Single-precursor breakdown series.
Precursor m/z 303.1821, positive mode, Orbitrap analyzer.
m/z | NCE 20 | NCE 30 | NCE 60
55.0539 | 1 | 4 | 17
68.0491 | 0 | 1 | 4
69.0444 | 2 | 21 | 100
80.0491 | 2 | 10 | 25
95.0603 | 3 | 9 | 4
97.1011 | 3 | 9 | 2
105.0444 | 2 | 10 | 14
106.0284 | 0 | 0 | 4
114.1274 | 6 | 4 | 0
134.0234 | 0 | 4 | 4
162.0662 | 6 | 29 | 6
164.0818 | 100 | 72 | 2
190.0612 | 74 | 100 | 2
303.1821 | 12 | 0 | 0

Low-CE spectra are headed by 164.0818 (C8H10N3O+); high-CE spectra are headed by 69.0444 (C3H5N2+).
adduct	[M+H]+
fragments	190.0612 C9H8N3O2+; 164.0818 C8H10N3O+; 162.0662 C8H8N3O+; 105.0444 C6H5N2+; 80.0491 C5H6N+; 69.0444 C3H5N2+; 55.0539 C4H7+
formula	C16H22N4O2
smiles	Cc1nc(Cn2cccc2C(=O)NC2CCCCCC2)no1
